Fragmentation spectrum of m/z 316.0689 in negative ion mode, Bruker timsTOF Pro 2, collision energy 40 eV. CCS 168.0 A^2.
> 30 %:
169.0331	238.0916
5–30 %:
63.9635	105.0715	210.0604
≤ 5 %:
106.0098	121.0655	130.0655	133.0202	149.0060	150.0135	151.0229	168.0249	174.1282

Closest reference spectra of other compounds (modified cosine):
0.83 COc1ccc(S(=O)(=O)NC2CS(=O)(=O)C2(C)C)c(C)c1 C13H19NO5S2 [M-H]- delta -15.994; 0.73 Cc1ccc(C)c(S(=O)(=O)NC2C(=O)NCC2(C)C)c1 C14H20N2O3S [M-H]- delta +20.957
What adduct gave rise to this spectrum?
[M-H]-
What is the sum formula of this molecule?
C13H19NO4S2
Annotated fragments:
238.0916 C12H16NO2S-; 210.0604 C10H12NO2S-; 169.0331 C8H9O2S-
Which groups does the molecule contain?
sulfone, sulfonamide, benzene ring
2D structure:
CCc1ccccc1S(=O)(=O)NC1CS(=O)(=O)C1(C)C
